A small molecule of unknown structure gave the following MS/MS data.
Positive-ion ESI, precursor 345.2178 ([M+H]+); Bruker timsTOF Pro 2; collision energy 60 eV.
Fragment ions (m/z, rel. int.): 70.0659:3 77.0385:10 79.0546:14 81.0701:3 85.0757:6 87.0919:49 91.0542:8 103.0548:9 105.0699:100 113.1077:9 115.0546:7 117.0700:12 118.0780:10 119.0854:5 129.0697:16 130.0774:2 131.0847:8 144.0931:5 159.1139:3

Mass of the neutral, [M+H]+ basis: 345.2178 - 1.0073 = 344.2105 Da
formula_candidates=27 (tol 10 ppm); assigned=C20H28N2O3; error=+1.5 ppm; rdbe=8
Assigned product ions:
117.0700 C9H9+, loss of C11H20N2O3
113.1077 C6H13N2+, loss of C14H16O3
105.0699 C8H9+, loss of C12H20N2O3
103.0548 C8H7+, loss of C12H22N2O3
87.0919 C4H11N2+, loss of C16H18O3
79.0546 C6H7+, loss of C14H22N2O3
77.0385 C6H5+, loss of C14H24N2O3; phenyl
Answer: 2-(cyclopropylmethoxy)-1-{4-[2-(2-methylphenyl)acetyl]piperazin-1-yl}propan-1-one; C20H28N2O3; Cc1ccccc1CC(=O)N1CCN(C(=O)C(C)OCC2CC2)CC1
